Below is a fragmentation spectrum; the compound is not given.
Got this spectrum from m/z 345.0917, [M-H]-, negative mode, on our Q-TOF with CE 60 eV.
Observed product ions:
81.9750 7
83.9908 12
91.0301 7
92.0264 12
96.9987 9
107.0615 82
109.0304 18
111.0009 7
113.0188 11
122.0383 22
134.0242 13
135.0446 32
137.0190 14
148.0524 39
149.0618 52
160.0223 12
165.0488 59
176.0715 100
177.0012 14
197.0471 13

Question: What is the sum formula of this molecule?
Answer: C17H18N2O4S
Question: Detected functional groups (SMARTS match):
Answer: carboxylic acid, tertiary amine, benzene ring, pyrrolidine, thiazole
Question: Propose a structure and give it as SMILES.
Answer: O=C(O)c1csc(CN2CCCC2c2cccc3c2OCCO3)n1
